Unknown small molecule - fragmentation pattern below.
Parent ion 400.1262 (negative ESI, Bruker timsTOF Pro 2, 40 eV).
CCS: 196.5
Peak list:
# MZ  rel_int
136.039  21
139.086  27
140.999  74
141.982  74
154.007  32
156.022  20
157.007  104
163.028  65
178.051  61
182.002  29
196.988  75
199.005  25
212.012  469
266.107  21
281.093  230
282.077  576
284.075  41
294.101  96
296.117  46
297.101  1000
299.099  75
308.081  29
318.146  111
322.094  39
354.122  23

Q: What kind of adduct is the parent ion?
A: [M+HCOO]-
Q: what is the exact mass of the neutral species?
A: 355.1299
Q: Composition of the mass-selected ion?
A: C17H23ClN3O6-
Q: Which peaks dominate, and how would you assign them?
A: 318.146 C16H20N3O4-; 297.101 C14H18ClN2O3-; 294.101 C14H17ClN3O2-; 212.012 C9H7ClNO3-; 157.007 C7H6ClO2-
Q: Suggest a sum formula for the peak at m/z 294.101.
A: C14H17ClN3O2-
Q: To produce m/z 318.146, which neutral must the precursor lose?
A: CH3ClO2
Q: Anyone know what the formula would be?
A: C16H22ClN3O4
Q: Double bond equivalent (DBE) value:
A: 7
Q: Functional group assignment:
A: amide; methoxy; primary amine; benzene ring; piperidine; aryl chloride
Q: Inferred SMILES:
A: COc1cc(C(=O)N2CCCCC2CN)cc(Cl)c1OCC(N)=O
